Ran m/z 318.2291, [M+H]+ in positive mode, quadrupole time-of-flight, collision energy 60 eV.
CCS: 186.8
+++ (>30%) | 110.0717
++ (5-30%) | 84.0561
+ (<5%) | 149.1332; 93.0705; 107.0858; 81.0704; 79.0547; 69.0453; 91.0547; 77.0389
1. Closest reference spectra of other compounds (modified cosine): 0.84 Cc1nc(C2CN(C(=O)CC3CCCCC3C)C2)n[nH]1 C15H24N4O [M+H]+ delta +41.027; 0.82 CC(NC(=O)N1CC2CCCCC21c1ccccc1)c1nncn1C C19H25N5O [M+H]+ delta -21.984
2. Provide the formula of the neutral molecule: C17H27N5O
3. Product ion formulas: 149.1332 C11H17+, 110.0717 C5H8N3+, 93.0705 C7H9+, 84.0561 C3H6N3+
4. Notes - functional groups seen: urea
5. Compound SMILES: Cc1nnc(C(C)NC(=O)NCC2C3CC4CC(C3)CC2C4)[nH]1
